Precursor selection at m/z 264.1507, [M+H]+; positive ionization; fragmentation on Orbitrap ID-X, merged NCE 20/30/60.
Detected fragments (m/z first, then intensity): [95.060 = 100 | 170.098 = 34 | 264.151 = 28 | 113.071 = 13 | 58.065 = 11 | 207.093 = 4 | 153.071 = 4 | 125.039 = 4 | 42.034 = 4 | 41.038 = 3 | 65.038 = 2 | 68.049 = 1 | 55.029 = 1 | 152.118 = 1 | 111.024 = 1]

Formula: C14H18FN3O
Groups: secondary amine; benzene ring; pyrazole; aryl fluoride
Smiles: Cc1cc(CNC(C)COc2ccc(F)cc2)n[nH]1
